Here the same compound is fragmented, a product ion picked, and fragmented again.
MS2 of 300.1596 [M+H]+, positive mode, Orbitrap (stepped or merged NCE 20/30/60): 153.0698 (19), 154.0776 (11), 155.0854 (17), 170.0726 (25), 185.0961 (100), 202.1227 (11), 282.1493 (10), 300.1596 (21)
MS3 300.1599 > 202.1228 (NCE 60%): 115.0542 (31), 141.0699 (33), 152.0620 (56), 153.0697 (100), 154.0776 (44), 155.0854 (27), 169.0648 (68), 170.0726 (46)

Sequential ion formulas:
C18H22NO3+ -(C5H6O2)-> C13H16NO+
Question: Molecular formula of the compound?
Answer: C18H21NO3
Question: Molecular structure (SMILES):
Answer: COc1ccc2ccccc2c1CCNC(=O)C1CC(O)C1
